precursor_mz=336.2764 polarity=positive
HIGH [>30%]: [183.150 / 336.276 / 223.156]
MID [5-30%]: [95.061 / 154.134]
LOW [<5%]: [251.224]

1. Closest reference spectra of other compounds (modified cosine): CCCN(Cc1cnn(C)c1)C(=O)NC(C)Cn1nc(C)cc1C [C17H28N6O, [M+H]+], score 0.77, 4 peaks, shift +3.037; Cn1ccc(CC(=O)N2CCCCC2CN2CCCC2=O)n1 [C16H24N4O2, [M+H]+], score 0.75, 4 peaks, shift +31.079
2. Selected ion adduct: [M+H]+
3. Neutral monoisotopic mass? 335.2685
4. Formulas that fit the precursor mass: C18H33N5O (+1.8 ppm), C17H37NO5 (+5.8 ppm), C15H37N5OS (-8.2 ppm), C18H38FNOS (+9.9 ppm); 7 CHNOPSFCl formulas within 10 ppm
5. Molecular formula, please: C18H33N5O
6. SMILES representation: C1C(C)CC(C)CN1CCNC(=O)N(CCC)Cc1cnn(C)c1
7. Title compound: 1-[2-(3,5-dimethylpiperidin-1-yl)ethyl]-3-[(1-methyl-1H-pyrazol-4-yl)methyl]-3-propylurea
8. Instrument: Bruker timsTOF Pro 2
9. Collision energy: 20 eV
10. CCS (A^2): 186.4
